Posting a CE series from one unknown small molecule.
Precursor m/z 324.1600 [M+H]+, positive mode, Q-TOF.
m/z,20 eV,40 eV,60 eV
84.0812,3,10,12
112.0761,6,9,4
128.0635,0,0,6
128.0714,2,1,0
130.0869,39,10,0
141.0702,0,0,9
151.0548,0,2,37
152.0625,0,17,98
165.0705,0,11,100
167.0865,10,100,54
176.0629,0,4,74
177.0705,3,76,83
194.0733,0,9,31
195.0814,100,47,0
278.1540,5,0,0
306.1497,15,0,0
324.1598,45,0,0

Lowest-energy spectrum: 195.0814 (C14H11O+) on top. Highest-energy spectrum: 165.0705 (C13H9+) on top.
Question: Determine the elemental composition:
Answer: C20H21NO3
Question: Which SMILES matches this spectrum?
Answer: O=C(O)C1CCCN(C(=O)C2CC2c2ccc3ccccc3c2)C1
